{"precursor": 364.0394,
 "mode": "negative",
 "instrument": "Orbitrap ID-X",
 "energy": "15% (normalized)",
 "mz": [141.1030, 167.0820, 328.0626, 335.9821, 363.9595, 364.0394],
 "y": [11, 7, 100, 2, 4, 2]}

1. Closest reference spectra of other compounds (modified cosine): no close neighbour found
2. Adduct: [M+Cl]-
3. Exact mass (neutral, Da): 329.0698
4. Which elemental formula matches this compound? C14H17Cl2N3O2
5. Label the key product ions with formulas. 328.0626 C14H16Cl2N3O2-; 167.0820 C8H11N2O2-; 141.1030 C7H13N2O-
6. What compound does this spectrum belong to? 2-(cyclohexylcarbonyl)-N-(3,4-dichlorophenyl)hydrazinecarboxamide
7. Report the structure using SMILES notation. O=C(NNC(=O)C1CCCCC1)Nc1ccc(Cl)c(Cl)c1
